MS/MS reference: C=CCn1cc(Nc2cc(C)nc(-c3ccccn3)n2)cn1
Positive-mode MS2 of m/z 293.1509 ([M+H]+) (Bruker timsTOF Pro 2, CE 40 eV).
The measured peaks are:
105.046 55 C6H5N2+
170.072 18 C10H8N3+
171.080 100 C10H9N3+
172.087 60 C10H10N3+
187.098 12 C10H11N4+
197.083 18 C11H9N4+
199.099 26 C11H11N4+
225.102 13
235.086 46 C13H9N5+
251.105 21 C13H11N6+
252.112 20 C13H12N6+
293.152 48 C16H17N6+
